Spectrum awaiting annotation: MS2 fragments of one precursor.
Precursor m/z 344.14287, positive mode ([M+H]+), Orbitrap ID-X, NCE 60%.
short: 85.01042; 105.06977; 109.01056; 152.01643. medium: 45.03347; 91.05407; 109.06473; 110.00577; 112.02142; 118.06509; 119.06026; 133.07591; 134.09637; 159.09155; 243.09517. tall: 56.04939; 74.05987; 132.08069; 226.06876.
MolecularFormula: C18H21N3O2S
Deduced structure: C1(c2cccs2)CC(c2ccc(C)cc2)=NN1C(=O)CNCCO
